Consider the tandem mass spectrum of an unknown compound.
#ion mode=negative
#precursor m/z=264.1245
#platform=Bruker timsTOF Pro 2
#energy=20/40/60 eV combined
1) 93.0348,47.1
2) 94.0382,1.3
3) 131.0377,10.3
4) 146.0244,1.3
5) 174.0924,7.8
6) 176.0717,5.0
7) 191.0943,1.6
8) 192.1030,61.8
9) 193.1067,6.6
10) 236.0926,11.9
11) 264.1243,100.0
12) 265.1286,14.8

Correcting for [M-H]-, the parent compound comes out at 264.1245 + 1.0073 = 265.1318 Da.
Candidate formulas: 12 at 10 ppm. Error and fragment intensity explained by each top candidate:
C14H19NO4 +1.4 ppm, 85%
C8H20N5O3P +5.3 ppm, 73%
C7H16FN7O3 +7.2 ppm, 79%
C12H16FN5O -8.0 ppm, 39%
Preferred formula C14H19NO4 -- +1.4 ppm, RDBE 6, strongest fragment support.
Main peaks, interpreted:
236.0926 C12H14NO4-, loss of ethylene (C2H4)
192.1030 C11H14NO2-, loss of C3H4O2
176.0717 C10H10NO2-, loss of C4H8O2
174.0924 C11H12NO-, loss of C3H6O3
131.0377 C8H5NO-, loss of C6H13O3
93.0348 C6H5O-, loss of C8H13NO3
Output: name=(2S)-2-[(2-ethoxyphenyl)formamido]-3-methylbutanoic acid; formula=C14H19NO4; smiles=c1ccc(C(=O)NC(C(=O)O)C(C)C)c(OCC)c1
